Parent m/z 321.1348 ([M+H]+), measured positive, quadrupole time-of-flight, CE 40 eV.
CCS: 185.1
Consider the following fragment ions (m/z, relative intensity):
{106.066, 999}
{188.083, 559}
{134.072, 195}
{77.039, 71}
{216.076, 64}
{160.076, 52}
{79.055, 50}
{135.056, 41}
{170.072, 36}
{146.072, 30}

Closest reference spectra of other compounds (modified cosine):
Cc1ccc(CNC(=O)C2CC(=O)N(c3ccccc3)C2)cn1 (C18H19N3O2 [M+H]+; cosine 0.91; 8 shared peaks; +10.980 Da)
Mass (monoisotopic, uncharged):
320.1273
Candidate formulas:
C18H16N4O2 (+0.6 ppm), C10H17F5N4O2 (+1.1 ppm), C8H22FN4O6P (+4.4 ppm); 50 CHNOPSFCl formulas within 10 ppm
What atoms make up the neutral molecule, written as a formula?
C18H16N4O2
Can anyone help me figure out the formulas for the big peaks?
216.076 C11H10N3O2+, 188.083 C10H10N3O+, 170.072 C10H8N3+, 160.076 C10H10NO+, 134.072 C7H8N3+, 106.066 C7H8N+, 79.055 C6H7+, 77.039 C6H5+
What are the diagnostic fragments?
77.039 = phenyl
Double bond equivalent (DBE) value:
13
Structural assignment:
O=C(Nc1ccc2c[nH]nc2c1)C1CC(=O)N(c2ccccc2)C1
